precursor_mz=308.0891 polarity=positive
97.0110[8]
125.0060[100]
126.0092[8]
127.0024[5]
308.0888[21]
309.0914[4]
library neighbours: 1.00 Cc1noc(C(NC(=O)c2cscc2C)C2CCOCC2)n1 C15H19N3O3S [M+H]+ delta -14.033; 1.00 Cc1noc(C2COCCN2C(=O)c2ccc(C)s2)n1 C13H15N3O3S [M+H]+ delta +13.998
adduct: [M+H]+
neutral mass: 307.0813
candidate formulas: C14H17N3OS2 (+1.7 ppm), C8H15Cl2N9 (-3.0 ppm), C16H18ClNOS (+6.7 ppm), C8H13F4N3O5 (+8.8 ppm), C14H14FN3O2S (+8.9 ppm); 57 CHNOPSFCl formulas within 10 ppm
formula: C14H17N3OS2
name: 1-(4-methyl-1,3-thiazol-2-yl)-4-(3-methylthiophene-2-carbonyl)piperazine
smiles: Cc1csc(N2CCN(C(=O)c3sccc3C)CC2)n1
instrument: Bruker timsTOF Pro 2
collision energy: stepped 20/40/60 eV
ccs: 167.9
